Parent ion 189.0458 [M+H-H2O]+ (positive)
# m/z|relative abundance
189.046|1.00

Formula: C10H7FN2O2. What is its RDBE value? 8. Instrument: Orbitrap ID-X. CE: NCE 20.
